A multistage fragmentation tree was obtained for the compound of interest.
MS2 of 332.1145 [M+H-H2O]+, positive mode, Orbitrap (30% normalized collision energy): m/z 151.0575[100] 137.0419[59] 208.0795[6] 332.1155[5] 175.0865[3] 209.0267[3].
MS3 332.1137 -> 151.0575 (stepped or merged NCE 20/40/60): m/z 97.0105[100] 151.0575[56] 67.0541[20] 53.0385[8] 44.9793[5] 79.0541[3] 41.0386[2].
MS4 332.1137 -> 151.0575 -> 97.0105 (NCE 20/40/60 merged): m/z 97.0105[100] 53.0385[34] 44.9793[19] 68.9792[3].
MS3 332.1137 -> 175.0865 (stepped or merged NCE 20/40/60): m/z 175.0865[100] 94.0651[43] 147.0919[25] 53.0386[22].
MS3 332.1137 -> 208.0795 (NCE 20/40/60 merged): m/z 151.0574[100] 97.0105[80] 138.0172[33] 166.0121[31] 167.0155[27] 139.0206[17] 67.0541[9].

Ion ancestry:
C18H22NOS2+ -(C9H11NOS)-> C9H11S+ -(C4H6)-> C5H5S+
C18H22NOS2+ -(C7H8S)-> C11H14NOS+
Question: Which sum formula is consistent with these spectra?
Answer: C18H23NO2S2
Question: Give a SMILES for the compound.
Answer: O=C(NCC(C)(O)Cc1ccsc1)C1(c2cccs2)CCCC1
Question: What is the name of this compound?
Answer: N-{2-hydroxy-2-[(thiophen-3-yl)methyl]propyl}-1-(thiophen-2-yl)cyclopentane-1-carboxamide
